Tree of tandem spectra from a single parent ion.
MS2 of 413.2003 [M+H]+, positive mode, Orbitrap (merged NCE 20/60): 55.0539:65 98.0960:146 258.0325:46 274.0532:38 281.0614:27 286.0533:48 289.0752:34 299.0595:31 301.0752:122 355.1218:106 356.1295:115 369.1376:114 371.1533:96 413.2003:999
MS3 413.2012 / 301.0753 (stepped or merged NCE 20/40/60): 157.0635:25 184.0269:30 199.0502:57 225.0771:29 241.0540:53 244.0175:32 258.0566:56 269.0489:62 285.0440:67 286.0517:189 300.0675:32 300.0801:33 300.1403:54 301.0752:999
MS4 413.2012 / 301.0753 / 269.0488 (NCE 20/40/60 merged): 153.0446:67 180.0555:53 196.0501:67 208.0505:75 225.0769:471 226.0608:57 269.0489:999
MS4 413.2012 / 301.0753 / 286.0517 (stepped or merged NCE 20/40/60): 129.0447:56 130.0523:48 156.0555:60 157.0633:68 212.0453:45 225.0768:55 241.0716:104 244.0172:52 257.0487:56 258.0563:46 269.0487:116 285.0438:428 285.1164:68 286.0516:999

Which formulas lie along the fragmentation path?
C22H29N4O2S+, minus C8H16 gives C14H13N4O2S+, minus CH4O gives C13H9N4OS+
C22H29N4O2S+, minus C8H16 gives C14H13N4O2S+, minus CH3 gives C13H10N4O2S+
Q: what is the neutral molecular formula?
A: C22H28N4O2S
Q: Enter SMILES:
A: CCCOc1ccc(-c2nc(SC)nc(N3CCC(C)CC3)c2C#N)cc1OC
